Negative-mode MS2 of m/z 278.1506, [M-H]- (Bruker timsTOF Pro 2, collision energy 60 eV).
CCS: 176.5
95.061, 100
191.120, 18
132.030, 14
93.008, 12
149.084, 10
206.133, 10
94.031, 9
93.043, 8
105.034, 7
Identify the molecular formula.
C14H21N3O3
Translate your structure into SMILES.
c1c(C(=O)N2CCCCC2CCC(=O)O)cnn1CC
